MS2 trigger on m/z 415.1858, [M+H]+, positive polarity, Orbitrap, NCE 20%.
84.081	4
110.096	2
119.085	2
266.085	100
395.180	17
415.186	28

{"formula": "C20H28F2N2O3S", "fragments": "395.180 C20H28FN2O3S+; 266.085 C13H16NO3S+; 84.081 C5H10N+", "neutral_losses": "FH (hydrogen fluoride) to 395.180", "groups": "amide; sulfonamide; benzene ring; piperidine", "smiles": "Cc1ccc(S(=O)(=O)N2CCCCC2)cc1C(=O)NCC1CCC(F)(F)CC1"}
